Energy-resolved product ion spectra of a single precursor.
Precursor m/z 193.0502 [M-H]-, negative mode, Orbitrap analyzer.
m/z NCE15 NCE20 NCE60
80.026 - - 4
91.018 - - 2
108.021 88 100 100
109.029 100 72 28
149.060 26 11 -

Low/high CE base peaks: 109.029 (C6H5O2-) / 108.021 (C6H4O2-).
Fragments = 149.060 C9H9O2-; 109.029 C6H5O2-; 108.021 C6H4O2-
Formula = C10H10O4
Smiles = C1Oc2ccccc2OC1CC(=O)O
